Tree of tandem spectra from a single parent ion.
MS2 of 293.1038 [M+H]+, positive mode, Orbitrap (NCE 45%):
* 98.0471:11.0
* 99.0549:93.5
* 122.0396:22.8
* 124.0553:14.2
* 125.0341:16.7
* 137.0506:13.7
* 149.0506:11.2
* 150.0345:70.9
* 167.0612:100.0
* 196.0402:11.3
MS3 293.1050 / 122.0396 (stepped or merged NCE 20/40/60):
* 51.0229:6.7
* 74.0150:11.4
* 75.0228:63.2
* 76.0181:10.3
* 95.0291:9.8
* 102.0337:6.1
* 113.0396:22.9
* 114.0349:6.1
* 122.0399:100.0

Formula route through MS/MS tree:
C13H14FN4O3+, minus C6H9N3O3 gives C7H5FN+
1. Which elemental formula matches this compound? C13H13FN4O3
2. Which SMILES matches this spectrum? C(Nc1ccc(F)c(C(N)=O)c1)C(=O)Nc1cc(C)on1
